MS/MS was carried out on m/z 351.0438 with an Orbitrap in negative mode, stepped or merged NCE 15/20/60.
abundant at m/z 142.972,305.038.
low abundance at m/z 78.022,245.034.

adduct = [M+HCOO]-
neutral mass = 306.0454
candidate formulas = C12H11ClN6S (+0.5 ppm), C7H16FN2O6PS (+1.7 ppm), C11H9F3N2O5 (-2.5 ppm), C8H18O8S2 (+4.2 ppm); 40 CHNOPSFCl formulas within 5 ppm
formula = C12H11ClN6S
precursor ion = C13H12ClN6O2S-
fragments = 305.038 C12H10ClN6S-; 142.972 C6H4ClS-
rdbe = 10
groups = thioether, benzene ring, aryl chloride
smiles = Clc1ccc(SCCNc2ccc3nnnn3n2)cc1
